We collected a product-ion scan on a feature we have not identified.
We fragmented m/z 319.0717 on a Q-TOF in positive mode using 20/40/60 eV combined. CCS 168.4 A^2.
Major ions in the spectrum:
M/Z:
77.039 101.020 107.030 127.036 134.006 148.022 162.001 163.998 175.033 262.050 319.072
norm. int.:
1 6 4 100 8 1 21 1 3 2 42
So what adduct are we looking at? [M+H]+. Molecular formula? C16H12F2N2OS. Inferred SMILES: CN(Cc1c(F)cccc1F)C(=O)c1ccc2ncsc2c1.
